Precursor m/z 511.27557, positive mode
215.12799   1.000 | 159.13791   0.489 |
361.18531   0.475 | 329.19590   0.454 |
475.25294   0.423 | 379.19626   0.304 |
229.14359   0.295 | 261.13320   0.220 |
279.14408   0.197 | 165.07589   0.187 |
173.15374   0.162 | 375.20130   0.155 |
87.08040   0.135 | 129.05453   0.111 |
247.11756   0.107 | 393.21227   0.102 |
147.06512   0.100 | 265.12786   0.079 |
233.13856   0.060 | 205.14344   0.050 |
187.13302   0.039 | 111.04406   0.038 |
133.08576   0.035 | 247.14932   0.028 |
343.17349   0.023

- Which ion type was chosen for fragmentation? [M+H]+
- Mass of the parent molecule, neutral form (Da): 510.2676
- Candidate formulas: C20H42F4N4O2S2 (-0.5 ppm), C18H36F6N8S (-1.0 ppm), C23H42O12 (+1.3 ppm), C26H40F2N4S2 (+4.0 ppm), C25H42ClF3N2OS (+4.8 ppm); 106 CHNOPSFCl formulas within 5 ppm
- Molecular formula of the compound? C23H42O12
- Which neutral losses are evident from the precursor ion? H4O2 (two waters) to 475.25294
- Compound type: Peptidomimetics / Depsipeptides
- Annotated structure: CCC(C)C(O)C(=O)OC(C(=O)OC(C(=O)OCC(O)C(O)C(O)C(O)CO)C(C)CC)C(C)C
- Instrument: Orbitrap ID-X
- Energy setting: 15% (normalized)
